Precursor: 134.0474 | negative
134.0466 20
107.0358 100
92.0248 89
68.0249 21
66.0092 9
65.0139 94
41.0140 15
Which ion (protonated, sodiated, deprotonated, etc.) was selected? [M-H]-. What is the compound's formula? C5H5N5. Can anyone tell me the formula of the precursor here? C5H4N5-. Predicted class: Purines and purine derivatives. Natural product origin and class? Alkaloids; Pseudoalkaloids. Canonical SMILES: Nc1ncnc2nc[nH]c12. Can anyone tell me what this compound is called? adenine. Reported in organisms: Homo sapiens, Escherichia coli, Caenorhabditis elegans and 4 more. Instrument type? Orbitrap ID-X. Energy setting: 60% (normalized).
